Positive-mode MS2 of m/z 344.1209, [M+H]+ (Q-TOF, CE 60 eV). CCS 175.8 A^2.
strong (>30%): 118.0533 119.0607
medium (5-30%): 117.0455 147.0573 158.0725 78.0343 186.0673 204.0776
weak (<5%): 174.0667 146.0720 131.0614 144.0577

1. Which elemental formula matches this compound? C18H15F2N3O2
2. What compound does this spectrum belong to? 5-(3,4-difluorophenyl)-1-{imidazo[1,2-a]pyridine-6-carbonyl}pyrrolidin-3-ol
3. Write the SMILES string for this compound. O=C(c1ccc2nccn2c1)N1CC(O)CC1c1ccc(F)c(F)c1
